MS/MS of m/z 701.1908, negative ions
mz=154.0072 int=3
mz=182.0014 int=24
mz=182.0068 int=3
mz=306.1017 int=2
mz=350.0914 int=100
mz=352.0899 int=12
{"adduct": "[2M-H]-", "formula": "C16H18ClN3O4", "precursor_ion": "C32H35Cl2N6O8-", "smiles": "CC(=O)N1CCC(NC(=O)Cn2c(=O)oc3cc(Cl)ccc32)CC1", "instrument": "Bruker timsTOF Pro 2", "collision_energy": "40 eV", "ccs": "253.7"}
